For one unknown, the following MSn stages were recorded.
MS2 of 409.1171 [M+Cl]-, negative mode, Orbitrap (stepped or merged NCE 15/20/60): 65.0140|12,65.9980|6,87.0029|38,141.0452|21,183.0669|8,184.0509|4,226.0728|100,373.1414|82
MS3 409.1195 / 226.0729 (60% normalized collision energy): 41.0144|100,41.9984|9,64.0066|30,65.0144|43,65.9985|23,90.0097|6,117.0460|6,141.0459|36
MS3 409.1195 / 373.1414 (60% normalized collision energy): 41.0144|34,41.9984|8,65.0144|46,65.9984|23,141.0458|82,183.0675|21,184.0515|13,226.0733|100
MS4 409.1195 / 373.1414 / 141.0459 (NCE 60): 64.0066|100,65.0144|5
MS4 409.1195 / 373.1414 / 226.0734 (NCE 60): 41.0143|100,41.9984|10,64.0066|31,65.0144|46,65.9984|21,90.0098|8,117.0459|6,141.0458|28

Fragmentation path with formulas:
C20H18ClN6O2-, minus C9H10ClNO gives C11H8N5O-
C20H18ClN6O2-, minus ClH gives C20H17N6O2-, minus C9H9NO gives C11H8N5O-
Q: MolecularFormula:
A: C20H18N6O2
Q: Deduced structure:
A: O=c1[nH]c(NC(CC(N)=O)c2ccccc2)nc2c1cnn2-c1ccccc1
